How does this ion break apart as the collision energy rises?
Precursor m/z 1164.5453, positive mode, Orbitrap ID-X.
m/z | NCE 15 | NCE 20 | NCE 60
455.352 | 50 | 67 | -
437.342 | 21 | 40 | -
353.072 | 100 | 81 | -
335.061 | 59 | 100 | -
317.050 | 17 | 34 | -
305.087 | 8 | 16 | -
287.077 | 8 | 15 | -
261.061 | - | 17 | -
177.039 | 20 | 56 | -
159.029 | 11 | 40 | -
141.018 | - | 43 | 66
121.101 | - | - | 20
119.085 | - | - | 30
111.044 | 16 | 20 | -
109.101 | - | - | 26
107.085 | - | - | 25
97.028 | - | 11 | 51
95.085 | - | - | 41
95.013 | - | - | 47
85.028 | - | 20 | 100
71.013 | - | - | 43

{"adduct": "[M+NH4]+", "fragments": "455.352 C30H47O3+; 437.342 C30H45O2+; 305.087 C12H17O9+; 287.077 C12H15O8+; 261.061 C10H13O8+; 121.101 C9H13+; 119.085 C9H11+; 111.044 C6H7O2+", "formula": "C54H82O26", "smiles": "CC1OC(OC2C(OC3C(OC4C(OC5CCC6(C)C(CCC7(C)C6CC=C6C8CC(C)(C(=O)O)CCC8(C)CCC67C)C5(C)CO)OC(C(=O)O)C(O)C4O)OC(C(=O)O)C(O)C3O)OC(C(=O)O)C(O)C2O)C(O)C(O)C1O"}
